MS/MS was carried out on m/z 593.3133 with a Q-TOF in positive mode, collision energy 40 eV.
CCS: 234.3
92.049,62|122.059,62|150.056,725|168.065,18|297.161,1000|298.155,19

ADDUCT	[2M+H]+
FORMULA	C18H20N2O2
FRAGMENTS	297.161 C18H21N2O2+; 150.056 C8H8NO2+; 92.049 C6H6N+
SMILES	COc1cc(C)cnc1C(=O)N1CCc2cc(C)c(C)cc21
